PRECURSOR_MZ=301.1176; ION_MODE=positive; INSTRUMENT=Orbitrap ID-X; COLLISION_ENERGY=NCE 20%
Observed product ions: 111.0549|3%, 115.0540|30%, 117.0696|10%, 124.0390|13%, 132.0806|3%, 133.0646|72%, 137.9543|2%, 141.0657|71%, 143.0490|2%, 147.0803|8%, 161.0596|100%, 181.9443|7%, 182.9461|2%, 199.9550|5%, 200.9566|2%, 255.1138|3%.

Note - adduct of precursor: [M+H]+
Formula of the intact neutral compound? C16H16N2O4
SMILES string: C(=O)(O)C1(NC(=O)c2c(C)noc2C)CCc2ccccc21
